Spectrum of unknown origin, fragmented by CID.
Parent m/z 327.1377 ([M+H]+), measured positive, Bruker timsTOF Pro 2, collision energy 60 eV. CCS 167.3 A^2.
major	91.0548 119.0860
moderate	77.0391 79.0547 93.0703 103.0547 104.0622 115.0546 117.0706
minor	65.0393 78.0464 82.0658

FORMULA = C15H22N2O4S
SMILES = OC(=O)C1CCN(S(=O)(=O)NCc2cc(C)cc(C)c2)CC1
NAME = 1-{[(3,5-dimethylphenyl)methyl]sulfamoyl}piperidine-4-carboxylic acid
